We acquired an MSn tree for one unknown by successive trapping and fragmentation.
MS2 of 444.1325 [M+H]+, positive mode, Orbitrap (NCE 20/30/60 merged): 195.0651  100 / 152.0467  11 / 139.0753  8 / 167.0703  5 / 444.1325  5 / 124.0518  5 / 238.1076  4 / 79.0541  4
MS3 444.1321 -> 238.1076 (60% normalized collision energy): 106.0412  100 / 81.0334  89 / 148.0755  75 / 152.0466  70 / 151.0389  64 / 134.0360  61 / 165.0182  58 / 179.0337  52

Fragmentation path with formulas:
C22H23ClN3O5+ -(C10H7ClN2O)-> C12H16NO4+
1. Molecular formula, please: C22H22ClN3O5
2. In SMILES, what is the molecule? c1c(C(=O)NCCn2nc(-c3ccc(Cl)cc3)ccc2=O)cc(OC)c(OC)c1OC
